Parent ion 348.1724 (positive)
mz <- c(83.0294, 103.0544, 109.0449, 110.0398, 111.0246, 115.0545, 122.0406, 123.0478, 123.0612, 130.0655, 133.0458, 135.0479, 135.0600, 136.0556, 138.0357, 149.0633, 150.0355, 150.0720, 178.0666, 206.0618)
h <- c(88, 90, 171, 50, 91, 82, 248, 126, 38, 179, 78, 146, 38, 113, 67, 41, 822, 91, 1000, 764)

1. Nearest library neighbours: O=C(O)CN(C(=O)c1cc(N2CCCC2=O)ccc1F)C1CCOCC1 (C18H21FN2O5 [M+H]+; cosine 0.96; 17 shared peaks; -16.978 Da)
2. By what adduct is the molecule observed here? [M+H]+
3. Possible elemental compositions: C11H22FN9OS (-0.2 ppm), C18H22FN3O3 (+1.7 ppm), C12H23FN7O2P (+4.7 ppm), C13H28F2NO5P (-6.3 ppm); 52 CHNOPSFCl formulas within 10 ppm
4. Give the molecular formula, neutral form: C18H22FN3O3
5. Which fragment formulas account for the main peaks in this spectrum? 206.0618 C11H9FNO2+; 178.0666 C10H9FNO+; 150.0355 C8H5FNO+
6. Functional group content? amide, lactam, tertiary amine, benzene ring, morpholine, pyrrolidine, aryl fluoride
7. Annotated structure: CN1CCOC2CN(C(=O)c3cc(N4CCCC4=O)ccc3F)CC21
8. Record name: 1-{3-[(4aS,7aR)-4-methyl-octahydropyrrolo[3,4-b][1,4]oxazine-6-carbonyl]-4-fluorophenyl}pyrrolidin-2-one
9. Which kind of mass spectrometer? Bruker timsTOF Pro 2
10. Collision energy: 60 eV
11. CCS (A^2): 175.2
